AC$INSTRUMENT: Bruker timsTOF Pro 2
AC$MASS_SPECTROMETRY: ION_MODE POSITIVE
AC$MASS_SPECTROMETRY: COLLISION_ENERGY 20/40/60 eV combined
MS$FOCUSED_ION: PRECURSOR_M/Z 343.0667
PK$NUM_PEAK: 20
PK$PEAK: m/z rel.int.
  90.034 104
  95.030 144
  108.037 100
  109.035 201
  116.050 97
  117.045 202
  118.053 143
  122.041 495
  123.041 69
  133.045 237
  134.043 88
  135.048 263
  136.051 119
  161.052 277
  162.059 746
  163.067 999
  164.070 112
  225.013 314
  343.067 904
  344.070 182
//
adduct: [M+H]+
candidate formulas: C10H16ClF5N2OS (+0.6 ppm), C13H18ClF2O4P (-1.5 ppm), C16H11FN4O2S (+2.2 ppm), C12H20Cl2N2O3S (+6.6 ppm), C14H19N2O2PS2 (-9.2 ppm); 126 CHNOPSFCl formulas within 10 ppm
formula: C16H11FN4O2S
fragments: 225.013 C9H6FN2O2S+, 163.067 C9H8FN2+, 161.052 C9H6FN2+, 117.045 C7H5N2+, 95.030 C6H4F+
smiles: N#Cc1ccccc1NS(=O)(=O)c1cnn(-c2ccccc2F)c1
